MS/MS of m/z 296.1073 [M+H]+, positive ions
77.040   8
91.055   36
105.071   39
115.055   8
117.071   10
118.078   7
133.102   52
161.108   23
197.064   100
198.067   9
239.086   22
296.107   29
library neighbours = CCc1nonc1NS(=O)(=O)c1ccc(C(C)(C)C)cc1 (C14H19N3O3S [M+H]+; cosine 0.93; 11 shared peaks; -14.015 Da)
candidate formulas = C11H11F2N7O (+2.4 ppm), C12H22ClNO3S (-2.9 ppm), C13H17N3O3S (+3.3 ppm), C9H17N3O8 (-5.2 ppm), C10H13N7O4 (-9.8 ppm); 36 CHNOPSFCl formulas within 10 ppm
formula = C13H17N3O3S
smiles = Cc1nonc1NS(=O)(=O)c1ccc(C(C)(C)C)cc1
name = 4-tert-butyl-N-(4-methyl-1,2,5-oxadiazol-3-yl)benzene-1-sulfonamide
instrument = Bruker timsTOF Pro 2
collision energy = stepped 20/40/60 eV
